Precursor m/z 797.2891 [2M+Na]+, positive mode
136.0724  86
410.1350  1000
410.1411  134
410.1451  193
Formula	C21H22FNO5
Smiles	O=C(O)CCN(C(=O)c1ccc(Oc2cccc(F)c2)cc1)C1CCOCC1
Instrument	Bruker timsTOF Pro 2
Collision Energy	40 eV
Ccs	275.6
